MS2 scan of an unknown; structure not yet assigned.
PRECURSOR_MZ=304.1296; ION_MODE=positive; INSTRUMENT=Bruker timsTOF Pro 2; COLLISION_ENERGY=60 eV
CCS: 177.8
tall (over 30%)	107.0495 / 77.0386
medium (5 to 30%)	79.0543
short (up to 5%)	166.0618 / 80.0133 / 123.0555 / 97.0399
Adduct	[M+H]+
Neutral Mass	303.1219
Precursor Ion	C15H18N3O4+
Fragments	166.0618 C7H8N3O2+, 107.0495 C7H7O+, 80.0133 C4H2NO+, 79.0543 C6H7+, 77.0386 C6H5+
Diagnostic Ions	107.0495 = hydroxybenzyl; 77.0386 = phenyl
Formula	C15H17N3O4
Rdbe	9
Groups	amide, phenol, methoxy, benzene ring
Smiles	COCCn1nc(C(=O)NCc2ccc(O)cc2)ccc1=O
